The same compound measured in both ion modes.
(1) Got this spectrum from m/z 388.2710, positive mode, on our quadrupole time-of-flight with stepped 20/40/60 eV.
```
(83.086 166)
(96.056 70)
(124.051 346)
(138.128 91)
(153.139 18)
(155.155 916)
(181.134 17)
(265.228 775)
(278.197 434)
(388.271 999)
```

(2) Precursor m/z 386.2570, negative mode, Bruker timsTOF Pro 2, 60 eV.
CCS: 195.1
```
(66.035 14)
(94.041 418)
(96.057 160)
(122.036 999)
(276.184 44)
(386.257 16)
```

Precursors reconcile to 387.2637 from 388.2710 as [M+H]+, 387.2643 from 386.2570 as [M-H]-.
Formula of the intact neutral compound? C21H33N5O2. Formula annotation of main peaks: from the [M-H]- precursor, 276.184 C14H22N5O-, 122.036 C5H4N3O-, 96.057 C4H6N3-, 94.041 C4H4N3-. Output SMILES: Cc1n[nH]c(CC(=O)N2CCCC(C3CCN(C(=O)C4CCCCC4)C3)C2)n1.
